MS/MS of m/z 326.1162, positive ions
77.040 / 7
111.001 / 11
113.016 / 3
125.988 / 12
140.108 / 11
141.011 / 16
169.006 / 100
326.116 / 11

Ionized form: [M+H]+
State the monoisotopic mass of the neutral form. 325.1081
Possible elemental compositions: C16H20ClNO4 (+2.6 ppm), C10H21ClN5O3P (+5.8 ppm), C9H14F3N7O3 (-6.5 ppm); 54 CHNOPSFCl formulas within 10 ppm
Q: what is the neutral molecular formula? C16H20ClNO4
MS2 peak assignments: 169.006 C8H6ClO2+; 141.011 C7H6ClO+; 140.108 C8H14NO+; 125.988 C6H3ClO+; 111.001 C6H4Cl+; 77.040 C6H5+
Substructure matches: carboxylic acid, amide, methoxy, benzene ring, piperidine, aryl chloride
Any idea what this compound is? 3-[1-(4-chloro-3-methoxybenzoyl)piperidin-2-yl]propanoic acid
Give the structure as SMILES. COc1cc(C(=O)N2CCCCC2CCC(=O)O)ccc1Cl
Which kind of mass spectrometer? Bruker timsTOF Pro 2
Collision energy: 20/40/60 eV combined
CCS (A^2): 175.3
